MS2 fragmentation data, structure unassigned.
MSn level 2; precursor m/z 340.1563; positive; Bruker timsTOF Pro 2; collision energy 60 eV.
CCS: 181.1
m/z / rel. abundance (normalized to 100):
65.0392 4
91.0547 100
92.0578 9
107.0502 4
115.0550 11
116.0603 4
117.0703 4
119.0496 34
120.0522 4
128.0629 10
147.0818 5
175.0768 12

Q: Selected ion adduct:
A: [M+H]+
Q: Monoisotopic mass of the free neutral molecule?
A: 339.1471
Q: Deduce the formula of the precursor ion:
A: C20H22NO4+
Q: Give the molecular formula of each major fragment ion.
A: 175.0768 C11H11O2+; 119.0496 C8H7O+; 91.0547 C7H7+
Q: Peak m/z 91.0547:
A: C7H7+
Q: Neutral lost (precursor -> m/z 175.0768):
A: C9H11NO2
Q: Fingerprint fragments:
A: 91.0547 = benzyl/tropylium
Q: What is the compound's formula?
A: C20H21NO4
Q: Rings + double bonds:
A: 11
Q: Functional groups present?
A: carboxylic acid, amide, benzene ring
Q: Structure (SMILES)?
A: O=C(O)CN(Cc1ccccc1)C(=O)c1cccc(C2CCOC2)c1
